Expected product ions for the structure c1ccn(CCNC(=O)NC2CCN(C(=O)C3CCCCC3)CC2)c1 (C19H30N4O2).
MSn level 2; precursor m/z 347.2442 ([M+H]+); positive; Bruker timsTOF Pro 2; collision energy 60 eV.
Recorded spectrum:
67.0542; 5 / 68.0498; 16 / 78.0347; 2 / 82.0657; 13 / 83.0860; 76 / 84.0812; 100 / 87.0558; 6 / 93.0579; 4 / 94.0660; 34 / 101.1077; 6 / 111.0917; 5 / 127.0873; 37
